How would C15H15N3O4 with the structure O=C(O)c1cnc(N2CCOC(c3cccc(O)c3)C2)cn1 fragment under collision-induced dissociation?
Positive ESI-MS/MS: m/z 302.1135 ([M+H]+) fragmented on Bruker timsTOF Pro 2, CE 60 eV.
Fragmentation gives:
# Tall (>30%)
89.040 103.055 116.050 131.050 144.045 158.061 199.088
# Medium (5-30%)
77.040 91.055 107.050 115.056 118.041 130.066 140.049 184.065 185.071
